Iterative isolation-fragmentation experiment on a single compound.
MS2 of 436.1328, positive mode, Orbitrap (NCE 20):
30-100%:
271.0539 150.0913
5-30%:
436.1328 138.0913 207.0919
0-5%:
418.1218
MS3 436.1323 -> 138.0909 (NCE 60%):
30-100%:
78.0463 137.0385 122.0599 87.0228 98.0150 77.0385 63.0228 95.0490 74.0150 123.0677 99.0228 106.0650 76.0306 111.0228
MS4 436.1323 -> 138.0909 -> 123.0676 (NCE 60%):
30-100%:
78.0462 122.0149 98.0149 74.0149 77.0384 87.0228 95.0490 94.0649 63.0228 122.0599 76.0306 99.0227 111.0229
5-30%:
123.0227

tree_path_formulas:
C23H22N3O4S+ -(C15H10N2O3S)-> C8H12NO+ -(CH3)-> C7H9NO+
Ionized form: [M+H]+. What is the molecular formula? C23H21N3O4S. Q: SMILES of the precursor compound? N(C(=O)CN1N=C(c2ccccc2)c2ccccc2S1(=O)=O)c1cc(C)ccc1OC.
